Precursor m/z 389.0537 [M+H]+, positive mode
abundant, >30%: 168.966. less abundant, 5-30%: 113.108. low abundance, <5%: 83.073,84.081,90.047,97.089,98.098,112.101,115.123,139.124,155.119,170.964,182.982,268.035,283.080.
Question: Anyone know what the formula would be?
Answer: C15H21BrN2O3S
Question: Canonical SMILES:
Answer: CC1CN(C(=O)CS(=O)(=O)Cc2cccc(Br)c2)CC(C)N1
Question: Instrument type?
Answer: Bruker timsTOF Pro 2
Question: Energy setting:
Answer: 40 eV
Question: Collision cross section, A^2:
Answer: 178.1
